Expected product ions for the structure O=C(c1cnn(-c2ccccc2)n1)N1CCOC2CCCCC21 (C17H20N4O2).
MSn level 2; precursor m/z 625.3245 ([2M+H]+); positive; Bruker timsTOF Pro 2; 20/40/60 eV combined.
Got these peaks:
Peak	mz	Relative	label
1	172.051	198	C9H6N3O+
2	215.093	405	C11H11N4O+
3	216.077	66	C11H10N3O2+
4	233.103	108	C11H13N4O2+
5	313.166	999	C17H21N4O2+
